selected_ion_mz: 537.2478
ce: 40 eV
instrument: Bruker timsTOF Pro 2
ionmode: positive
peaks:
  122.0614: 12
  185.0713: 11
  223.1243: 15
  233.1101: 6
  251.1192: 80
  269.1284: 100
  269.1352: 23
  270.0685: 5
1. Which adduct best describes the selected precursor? [2M+H]+
2. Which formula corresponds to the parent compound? C16H16N2O2
3. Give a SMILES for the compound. O=C(c1nccc2ccccc12)N1CC(O)C2(CC2)C1
4. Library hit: 5-(isoquinoline-1-carbonyl)-5-azaspiro[2.4]heptan-7-ol
